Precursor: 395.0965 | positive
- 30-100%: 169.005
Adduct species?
[M+H]+
Q: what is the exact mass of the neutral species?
394.0896
What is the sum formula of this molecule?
C19H17ClF2N2O3
Resolved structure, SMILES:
COc1ccc(Cl)cc1C(=O)N1CCN(C(=O)c2ccc(F)cc2F)CC1
Proper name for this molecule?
1-(5-chloro-2-methoxybenzoyl)-4-(2,4-difluorobenzoyl)piperazine
Which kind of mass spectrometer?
Orbitrap ID-X
CE:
20% (normalized)
